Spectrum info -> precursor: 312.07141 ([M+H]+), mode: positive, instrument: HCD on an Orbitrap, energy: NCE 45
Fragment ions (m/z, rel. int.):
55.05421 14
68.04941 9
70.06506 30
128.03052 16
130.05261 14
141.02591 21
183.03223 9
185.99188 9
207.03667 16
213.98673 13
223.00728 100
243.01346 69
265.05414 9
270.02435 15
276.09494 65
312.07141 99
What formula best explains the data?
C14H12ClF2N3O
Write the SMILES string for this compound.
c1cc(F)cc(F)c1-n1ncc(N2CCCC2)c(Cl)c1=O
